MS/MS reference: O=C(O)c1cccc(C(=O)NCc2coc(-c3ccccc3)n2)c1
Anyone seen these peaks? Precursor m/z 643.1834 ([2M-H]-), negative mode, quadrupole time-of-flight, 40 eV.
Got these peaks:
```text
120.0457|2
121.0288|5
250.0868|6
277.0979|41
321.0880|100
```
Ion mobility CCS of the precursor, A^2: 267.3
